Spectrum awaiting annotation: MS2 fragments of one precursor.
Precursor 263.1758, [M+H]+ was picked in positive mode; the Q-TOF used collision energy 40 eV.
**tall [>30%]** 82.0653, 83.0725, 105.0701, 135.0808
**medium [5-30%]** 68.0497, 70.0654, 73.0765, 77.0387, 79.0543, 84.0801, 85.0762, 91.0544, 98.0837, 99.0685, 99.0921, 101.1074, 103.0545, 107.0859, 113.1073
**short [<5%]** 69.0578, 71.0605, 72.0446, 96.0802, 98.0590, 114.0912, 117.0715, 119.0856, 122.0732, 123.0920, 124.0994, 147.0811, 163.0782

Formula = C15H22N2O2
Smiles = Cc1ccc(OCC(=O)N2CCCNCC2)c(C)c1
